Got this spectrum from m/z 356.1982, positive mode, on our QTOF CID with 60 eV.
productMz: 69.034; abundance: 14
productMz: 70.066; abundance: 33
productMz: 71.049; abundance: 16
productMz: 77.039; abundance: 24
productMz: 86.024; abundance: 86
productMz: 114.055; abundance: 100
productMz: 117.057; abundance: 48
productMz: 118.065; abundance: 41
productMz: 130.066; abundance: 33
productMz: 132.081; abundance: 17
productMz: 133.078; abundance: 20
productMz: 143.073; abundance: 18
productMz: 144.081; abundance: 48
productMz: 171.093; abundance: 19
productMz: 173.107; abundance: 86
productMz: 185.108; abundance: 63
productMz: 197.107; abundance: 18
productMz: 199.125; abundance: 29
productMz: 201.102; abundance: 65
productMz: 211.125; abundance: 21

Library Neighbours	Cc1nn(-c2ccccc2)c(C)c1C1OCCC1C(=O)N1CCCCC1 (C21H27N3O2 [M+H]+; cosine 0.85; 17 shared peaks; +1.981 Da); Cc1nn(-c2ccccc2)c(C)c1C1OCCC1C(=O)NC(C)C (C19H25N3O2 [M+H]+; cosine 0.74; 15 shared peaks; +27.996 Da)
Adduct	[M+H]+
Formula	C20H25N3O3
Diagnostic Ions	77.039 = phenyl, 70.066 = pyrrolinium (proline/pyrrolidine immonium)
Rdbe	10
Smiles	c1ccccc1-n1nc(C)c(C2OCCC2C(=O)N2CCC(O)C2)c1C
